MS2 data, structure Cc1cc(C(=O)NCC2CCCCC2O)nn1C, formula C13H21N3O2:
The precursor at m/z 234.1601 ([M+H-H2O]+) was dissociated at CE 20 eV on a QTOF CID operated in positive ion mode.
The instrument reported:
abundant (30-100%) | 123.0557; 140.0818; 234.1607
less abundant (5-30%) | 95.0855; 152.0825
Ion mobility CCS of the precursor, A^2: 152.2
